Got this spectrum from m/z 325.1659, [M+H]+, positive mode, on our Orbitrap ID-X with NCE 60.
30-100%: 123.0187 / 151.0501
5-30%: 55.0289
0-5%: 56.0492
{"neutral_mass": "324.1586", "formula": "C18H20N4O2", "fragments": "151.0501 C7H7N2O2+, 123.0187 C5H3N2O2+, 55.0289 C2H3N2+", "smiles": "O=C(c1cnn2c1OCCC2)N1CCN(C2CC2)c2ccccc21"}
